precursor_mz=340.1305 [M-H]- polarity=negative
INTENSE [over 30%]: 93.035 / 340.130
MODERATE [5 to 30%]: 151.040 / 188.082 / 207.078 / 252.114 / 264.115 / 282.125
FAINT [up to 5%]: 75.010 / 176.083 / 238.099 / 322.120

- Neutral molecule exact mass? 341.1376
- Formula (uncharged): C18H19N3O4
- Determine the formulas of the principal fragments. 282.125 C16H16N3O2-, 264.115 C16H14N3O-, 252.114 C15H14N3O-, 188.082 C10H10N3O-, 93.035 C6H5O-
- Give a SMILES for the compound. Cc1occc1-c1cc(NC(=O)COc2ccccc2)n(CCO)n1
- Instrument: Bruker timsTOF Pro 2
- Which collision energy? stepped 20/40/60 eV
- CCS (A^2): 186.9
